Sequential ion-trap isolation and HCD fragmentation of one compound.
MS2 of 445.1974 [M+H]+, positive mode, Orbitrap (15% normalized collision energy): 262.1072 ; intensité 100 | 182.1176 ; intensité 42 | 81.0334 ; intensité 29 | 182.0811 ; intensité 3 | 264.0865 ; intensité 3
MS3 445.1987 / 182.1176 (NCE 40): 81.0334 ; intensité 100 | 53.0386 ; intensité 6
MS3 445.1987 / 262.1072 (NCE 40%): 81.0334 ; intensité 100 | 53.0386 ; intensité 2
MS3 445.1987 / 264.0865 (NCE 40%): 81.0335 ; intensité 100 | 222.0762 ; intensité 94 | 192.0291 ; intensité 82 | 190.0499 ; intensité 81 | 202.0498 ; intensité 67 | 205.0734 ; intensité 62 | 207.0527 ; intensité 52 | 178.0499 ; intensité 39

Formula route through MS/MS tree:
C23H29N2O7+, minus C13H13NO5 gives C10H16NO2+
C23H29N2O7+, minus C9H13NO3 gives C14H16NO4+
C23H29N2O7+, minus C10H15NO2 gives C13H14NO5+
Which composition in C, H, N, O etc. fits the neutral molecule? C23H28N2O7. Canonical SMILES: COc1cc(NC(=O)C2C3C=CC4(CN(CC5CCCO5)C(=O)C24)O3)cc(OC)c1OC.
